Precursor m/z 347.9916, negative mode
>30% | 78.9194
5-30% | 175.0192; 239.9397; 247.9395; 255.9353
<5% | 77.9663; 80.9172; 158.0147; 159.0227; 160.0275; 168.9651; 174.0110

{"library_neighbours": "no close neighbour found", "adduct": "[M-H]-", "formula": "C12H16BrNO4S", "precursor_ion": "C12H15BrNO4S-", "fragments": "78.9194 Br-", "smiles": "Cc1cc(Br)ccc1S(=O)(=O)NC(C(=O)O)C(C)C", "name": "(2S)-2-(4-bromo-2-methylbenzenesulfonamido)-3-methylbutanoic acid", "instrument": "Bruker timsTOF Pro 2", "collision_energy": "60 eV", "ccs": "166.8"}
